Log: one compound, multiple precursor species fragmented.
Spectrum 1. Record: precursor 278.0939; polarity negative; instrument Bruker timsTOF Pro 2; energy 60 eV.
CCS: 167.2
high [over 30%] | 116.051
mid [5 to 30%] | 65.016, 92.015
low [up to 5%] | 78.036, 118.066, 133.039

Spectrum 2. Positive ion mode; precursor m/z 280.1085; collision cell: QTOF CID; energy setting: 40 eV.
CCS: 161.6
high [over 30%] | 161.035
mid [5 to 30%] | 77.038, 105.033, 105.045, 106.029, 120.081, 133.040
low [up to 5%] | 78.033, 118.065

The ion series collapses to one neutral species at 279.1012 from 278.0939 as [M-H]-; 279.1012 from 280.1085 as [M+H]+.
{"formula": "C16H13N3O2", "fragments": "from the [M+H]+ precursor, 161.035 C8H5N2O2+, 133.040 C7H5N2O+, 120.081 C8H10N+, 105.045 C6H5N2+, 77.038 C6H5+", "smiles": "c1(C(=O)N2CCc3ccccc32)cc(-c2ccco2)[nH]n1"}
